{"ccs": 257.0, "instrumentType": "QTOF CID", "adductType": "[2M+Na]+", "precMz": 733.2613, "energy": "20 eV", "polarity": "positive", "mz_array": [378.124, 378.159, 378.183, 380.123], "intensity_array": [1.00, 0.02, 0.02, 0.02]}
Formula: C19H21N3O2S
